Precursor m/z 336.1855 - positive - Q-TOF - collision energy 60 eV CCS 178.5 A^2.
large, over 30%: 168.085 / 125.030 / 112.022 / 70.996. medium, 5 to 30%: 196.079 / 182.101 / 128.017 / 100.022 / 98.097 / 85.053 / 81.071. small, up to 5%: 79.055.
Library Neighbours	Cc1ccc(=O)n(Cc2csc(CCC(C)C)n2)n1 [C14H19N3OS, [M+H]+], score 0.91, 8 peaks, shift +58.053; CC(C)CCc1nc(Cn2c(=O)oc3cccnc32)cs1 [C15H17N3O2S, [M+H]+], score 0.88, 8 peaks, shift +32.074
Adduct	[M+H]+
Candidate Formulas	C16H25N5OS (+0.7 ppm), C13H26FN5O2S (-2.7 ppm), C21H22FN3 (-4.6 ppm), C8H21F4N9O (-6.8 ppm), C16H30FNOS2 (+8.8 ppm); 27 CHNOPSFCl formulas within 10 ppm
Formula	C16H25N5OS
Fragments	196.079 C10H14NOS+; 182.101 C10H16NS+; 168.085 C9H14NS+; 125.030 C6H7NS+; 112.022 C5H6NS+; 100.022 C4H6NS+
Smiles	CC(C)CCc1nc(CN2CCOCC2c2ncnn2C)cs1
